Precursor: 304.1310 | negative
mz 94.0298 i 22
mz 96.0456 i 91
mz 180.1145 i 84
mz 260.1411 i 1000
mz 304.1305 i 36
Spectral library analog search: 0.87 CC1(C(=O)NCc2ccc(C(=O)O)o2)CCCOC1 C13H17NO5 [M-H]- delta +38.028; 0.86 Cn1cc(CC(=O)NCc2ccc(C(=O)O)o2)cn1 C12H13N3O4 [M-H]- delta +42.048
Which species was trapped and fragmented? [M-H]-
Neutral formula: C15H19N3O4
What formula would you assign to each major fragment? 260.1411 C14H18N3O2-; 180.1145 C9H14N3O-; 96.0456 C5H6NO-
Neutral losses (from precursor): CO2 (carbon dioxide) to 260.1411
Compute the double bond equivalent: 8
What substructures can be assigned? carboxylic acid, amide, furan, pyrazole
Any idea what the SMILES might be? Cc1nn(C)c(C)c1C(C)C(=O)NCc1ccc(C(=O)O)o1
Which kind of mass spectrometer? Bruker timsTOF Pro 2
Collision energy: 20/40/60 eV combined
Collision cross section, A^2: 172.6
